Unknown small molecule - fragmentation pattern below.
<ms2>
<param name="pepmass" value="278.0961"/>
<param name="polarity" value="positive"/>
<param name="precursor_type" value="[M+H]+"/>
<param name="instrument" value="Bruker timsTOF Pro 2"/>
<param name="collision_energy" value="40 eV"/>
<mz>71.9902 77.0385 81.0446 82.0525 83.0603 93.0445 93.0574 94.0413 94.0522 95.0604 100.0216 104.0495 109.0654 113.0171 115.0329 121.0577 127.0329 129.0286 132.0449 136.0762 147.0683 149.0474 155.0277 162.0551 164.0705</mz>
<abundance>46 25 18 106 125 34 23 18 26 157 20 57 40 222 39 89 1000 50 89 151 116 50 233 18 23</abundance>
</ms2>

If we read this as [M+H]+, the neutral should be 278.0961 - 1.0073 = 277.0888 Da.
Neutral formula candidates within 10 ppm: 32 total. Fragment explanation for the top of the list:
C13H15N3O2S +1.2 ppm, 95%
C10H16FN3O3S -2.9 ppm, 91%
C8H16ClN7S +4.3 ppm, 94%
C6H18ClFN5O2P +6.3 ppm, 81%
C6H15F3N5O2P -9.8 ppm, 79%
On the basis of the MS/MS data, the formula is C13H15N3O2S (+1.2 ppm; 8 rings and double bonds).
Diagnostic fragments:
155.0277 C6H7N2OS+, loss of C7H9NO
147.0683 C9H9NO+, loss of C4H7N2OS
136.0762 C8H10NO+, loss of C5H6N2OS
127.0329 C5H7N2S+, loss of C8H9NO2
113.0171 C4H5N2S+, loss of C9H11NO2
83.0603 C4H7N2+, loss of C9H9NO2S
82.0525 C4H6N2+, loss of C9H10NO2S
Explained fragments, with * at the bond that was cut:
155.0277 *C(=O)CSc1nccn1C
136.0762 *CC(=O)Nc1ccc(*)cc1
127.0329 *CSc1nccn1C
113.0171 *Sc1nccn1C
On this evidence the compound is N-(4-methoxyphenyl)-2-[(1-methyl-1H-imidazol-2-yl)sulfanyl]acetamide (C13H15N3O2S), SMILES COc1ccc(NC(=O)CSc2nccn2C)cc1.
